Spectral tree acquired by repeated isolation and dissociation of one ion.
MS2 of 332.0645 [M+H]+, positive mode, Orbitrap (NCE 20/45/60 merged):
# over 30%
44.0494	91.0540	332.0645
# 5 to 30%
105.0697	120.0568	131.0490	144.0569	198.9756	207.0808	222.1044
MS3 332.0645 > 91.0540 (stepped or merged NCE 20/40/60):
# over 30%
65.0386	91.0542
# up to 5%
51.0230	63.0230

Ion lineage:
C17H19BrNO+ -(C10H12BrNO)-> C7H7+
MolecularFormula: C17H18BrNO. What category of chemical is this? Organoheterocyclic compounds / Benzazepines. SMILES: N1(C)CCc2cc(Br)c(O)cc2C(c2ccccc2)C1.
